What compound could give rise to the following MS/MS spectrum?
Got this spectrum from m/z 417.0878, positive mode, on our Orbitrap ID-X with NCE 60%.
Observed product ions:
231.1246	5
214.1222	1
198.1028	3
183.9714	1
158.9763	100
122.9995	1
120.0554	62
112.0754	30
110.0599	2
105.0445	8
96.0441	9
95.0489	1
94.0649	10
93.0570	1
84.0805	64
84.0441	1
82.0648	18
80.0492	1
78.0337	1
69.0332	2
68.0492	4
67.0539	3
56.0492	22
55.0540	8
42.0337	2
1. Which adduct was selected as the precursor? [M+H]+
2. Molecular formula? C20H18Cl2N4O2
3. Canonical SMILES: c1ccnc(-c2noc(C3CCN(C(=O)Cc4ccc(Cl)c(Cl)c4)CC3)n2)c1
